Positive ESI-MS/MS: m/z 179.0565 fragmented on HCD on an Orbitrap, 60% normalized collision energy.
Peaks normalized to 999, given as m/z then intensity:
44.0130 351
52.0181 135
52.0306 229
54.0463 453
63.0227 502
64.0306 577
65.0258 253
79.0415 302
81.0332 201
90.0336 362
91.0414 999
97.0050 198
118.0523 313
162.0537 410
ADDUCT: [M+H]+
NEUTRAL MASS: 178.0491
CANDIDATE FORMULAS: C7H6N4O2 (+0.8 ppm), C7H14OS2 (+3.5 ppm)
FORMULA: C7H6N4O2
FRAGMENTS: 162.0537 C7H6N4O+
CLASS: Aminotriazines
SMILES: Nc1n[n+]([O-])c2ccccc2[n+]1[O-]
NAME: Tirapazamine
